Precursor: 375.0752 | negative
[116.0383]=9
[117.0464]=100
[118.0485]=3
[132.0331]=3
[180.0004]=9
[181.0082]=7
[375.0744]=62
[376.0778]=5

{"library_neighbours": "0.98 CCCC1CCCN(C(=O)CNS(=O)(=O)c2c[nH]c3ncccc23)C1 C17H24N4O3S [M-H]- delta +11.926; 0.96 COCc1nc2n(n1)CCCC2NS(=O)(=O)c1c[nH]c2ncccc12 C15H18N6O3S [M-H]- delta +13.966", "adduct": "[M-H]-", "formula": "C14H15F3N4O3S", "smiles": "O=C1C(NS(=O)(=O)c2c[nH]c3ncccc23)CCCN1CC(F)(F)F", "instrument": "Bruker timsTOF Pro 2", "collision_energy": "stepped 20/40/60 eV", "ccs": "169.8"}
